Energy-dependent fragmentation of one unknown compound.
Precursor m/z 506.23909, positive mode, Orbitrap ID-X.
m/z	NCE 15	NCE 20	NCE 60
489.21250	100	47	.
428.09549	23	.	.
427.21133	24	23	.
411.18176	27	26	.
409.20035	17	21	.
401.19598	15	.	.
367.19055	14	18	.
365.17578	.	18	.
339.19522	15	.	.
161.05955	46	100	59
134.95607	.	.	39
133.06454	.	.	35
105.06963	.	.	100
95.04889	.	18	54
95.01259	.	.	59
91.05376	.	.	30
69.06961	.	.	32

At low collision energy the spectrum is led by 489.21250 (C26H33O9+); at high energy, 105.06963 (C8H9+) takes over.
Question: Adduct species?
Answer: [M+NH4]+
Question: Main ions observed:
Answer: 489.21250 C26H33O9+; 427.21133 C25H31O6+; 411.18176 C24H27O6+; 409.20035 C25H29O5+; 401.19598 C23H29O6+; 367.19055 C23H27O4+; 365.17578 C23H25O4+; 339.19522 C22H27O3+
Question: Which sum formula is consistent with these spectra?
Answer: C26H32O9
Question: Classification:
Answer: Prenol lipids / Triterpenoids
Question: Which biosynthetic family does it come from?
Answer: Terpenoids > Triterpenoids > Limonoids
Question: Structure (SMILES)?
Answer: CC1(C)OC(=O)CC(O)C2(C)C1CC(=O)C1(C)C2C(O)CC2(C)C(c3ccoc3)OC(=O)C3OC321
Question: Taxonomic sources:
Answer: Clausena excavata
